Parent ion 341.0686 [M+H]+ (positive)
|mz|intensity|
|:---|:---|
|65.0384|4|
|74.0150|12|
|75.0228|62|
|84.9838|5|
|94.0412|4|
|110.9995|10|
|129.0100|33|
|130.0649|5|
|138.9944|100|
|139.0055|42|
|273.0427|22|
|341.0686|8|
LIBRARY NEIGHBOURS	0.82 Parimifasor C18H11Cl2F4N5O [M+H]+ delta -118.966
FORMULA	C18H13ClN2O3
FRAGMENTS	273.0427 C14H10ClN2O2+, 138.9944 C7H4ClO+, 75.0228 C6H3+
SMILES	O=C(c1cccc(Cl)c1)N1N=C(c2ccco2)CC1c1ccco1
INSTRUMENT	Orbitrap ID-X, MSn scans merged into one pseudo-MS2
COLLISION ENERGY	stepped or merged NCE 20/30/40/60
